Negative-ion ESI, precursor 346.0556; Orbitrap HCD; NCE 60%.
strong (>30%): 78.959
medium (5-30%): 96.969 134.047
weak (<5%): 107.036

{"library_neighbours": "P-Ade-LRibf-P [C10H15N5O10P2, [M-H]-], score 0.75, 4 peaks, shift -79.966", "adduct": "[M-H]-", "candidate_formulas": "C10H14N5O7P (-0.6 ppm), C11H14ClN5O6 (-1.1 ppm), C12H18ClN5OS2 (-3.6 ppm), C11H17Cl2F2N3O3 (+4.0 ppm); 51 CHNOPSFCl formulas within 5 ppm", "formula": "C10H14N5O7P", "fragments": "134.047 C5H4N5-, 96.969 H2O4P-, 78.959 O3P-", "rdbe": "7", "np_class": "Carbohydrates > Nucleosides > Purine nucleos(t)ides", "groups": "alcohol, phosphate, imidazole, pyrimidine", "smiles": "Nc1ncnc2c1ncn2C1OC(COP(=O)(O)O)C(O)C1O", "name": "5'-adenylic acid"}
